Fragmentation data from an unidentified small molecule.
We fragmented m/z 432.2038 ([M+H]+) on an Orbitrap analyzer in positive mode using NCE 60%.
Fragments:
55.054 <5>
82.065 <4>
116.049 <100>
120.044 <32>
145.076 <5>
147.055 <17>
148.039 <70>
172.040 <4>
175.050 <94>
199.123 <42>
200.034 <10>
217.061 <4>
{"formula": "C24H25N5O3", "smiles": "N#Cc1ccc(CN2CCC(NC(=O)CC3NC(=O)c4ccccc4NC3=O)CC2)cc1"}
